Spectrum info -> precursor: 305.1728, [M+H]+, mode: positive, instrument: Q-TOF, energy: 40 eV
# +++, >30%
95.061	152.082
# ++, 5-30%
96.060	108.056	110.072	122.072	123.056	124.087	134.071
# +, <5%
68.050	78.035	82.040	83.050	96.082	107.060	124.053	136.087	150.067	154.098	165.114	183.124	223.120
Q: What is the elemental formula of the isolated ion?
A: C14H21N6O2+
Q: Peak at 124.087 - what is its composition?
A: C6H10N3+
Q: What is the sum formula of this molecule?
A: C14H20N6O2
Q: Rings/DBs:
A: 8
Q: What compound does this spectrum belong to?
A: N-methyl-2-(5-methyl-1H-pyrazol-1-yl)-N-{[(2S,3S)-3-(1H-1,2,4-triazol-5-yl)oxolan-2-yl]methyl}acetamide
Q: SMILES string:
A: Cc1ccnn1CC(=O)N(C)CC1OCCC1c1ncn[nH]1
